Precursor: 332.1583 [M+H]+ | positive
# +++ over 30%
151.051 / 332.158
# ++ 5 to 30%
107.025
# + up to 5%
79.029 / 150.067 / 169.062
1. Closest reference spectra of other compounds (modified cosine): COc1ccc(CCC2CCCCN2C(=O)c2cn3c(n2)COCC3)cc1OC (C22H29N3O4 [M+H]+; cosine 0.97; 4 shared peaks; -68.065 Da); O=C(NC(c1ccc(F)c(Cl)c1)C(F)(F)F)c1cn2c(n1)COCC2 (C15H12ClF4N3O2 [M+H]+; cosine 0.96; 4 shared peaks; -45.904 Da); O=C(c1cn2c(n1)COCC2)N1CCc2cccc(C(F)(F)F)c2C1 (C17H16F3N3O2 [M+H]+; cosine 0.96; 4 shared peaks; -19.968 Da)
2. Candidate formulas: C15H20F3N3O2 (+0.8 ppm), C20H23ClFN (+2.2 ppm), C10H23F2N5O3S (+6.2 ppm), C11H16F3N9 (+8.9 ppm); 43 CHNOPSFCl formulas within 10 ppm
3. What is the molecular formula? C15H20F3N3O2
4. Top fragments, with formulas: 151.051 C7H7N2O2+
5. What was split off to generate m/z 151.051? C8H14F3N
6. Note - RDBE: 6
7. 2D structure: O=C(NCC1CCCC(C(F)(F)F)C1)c1cn2c(n1)COCC2
8. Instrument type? Bruker timsTOF Pro 2
9. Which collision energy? 20/40/60 eV combined
10. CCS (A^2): 182.4
